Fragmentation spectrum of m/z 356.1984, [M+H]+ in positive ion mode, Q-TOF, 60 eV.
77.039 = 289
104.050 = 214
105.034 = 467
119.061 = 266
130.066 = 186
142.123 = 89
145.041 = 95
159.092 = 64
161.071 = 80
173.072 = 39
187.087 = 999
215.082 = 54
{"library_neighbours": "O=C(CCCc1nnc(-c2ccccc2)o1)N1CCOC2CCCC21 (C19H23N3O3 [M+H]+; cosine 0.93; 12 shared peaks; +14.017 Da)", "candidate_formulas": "C19H30ClNO3 (-0.8 ppm), C20H25N3O3 (+4.3 ppm), C15H31F2N3S2 (-4.6 ppm), C18H27F2N3S (+4.9 ppm); 42 CHNOPSFCl formulas within 10 ppm", "formula": "C20H25N3O3", "precursor_ion": "C20H26N3O3+", "diagnostic_ions": "77.039 = phenyl", "groups": "amide, benzene ring, morpholine", "smiles": "O=C(CCCc1nnc(-c2ccccc2)o1)N1CCOC2CCCCC21"}
